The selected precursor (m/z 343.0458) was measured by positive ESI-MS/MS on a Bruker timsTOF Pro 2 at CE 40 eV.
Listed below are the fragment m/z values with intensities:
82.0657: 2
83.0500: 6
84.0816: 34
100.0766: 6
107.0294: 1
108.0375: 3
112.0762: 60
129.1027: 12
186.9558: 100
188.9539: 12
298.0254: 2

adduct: [M+H]+
precursor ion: C14H17BrFN2O2+
formula: C14H16BrFN2O2
groups: amide, benzene ring, pyrrolidine, aryl fluoride, aryl bromide
smiles: CC1CN(C(=O)Cc2ccc(F)cc2Br)CC1C(N)=O
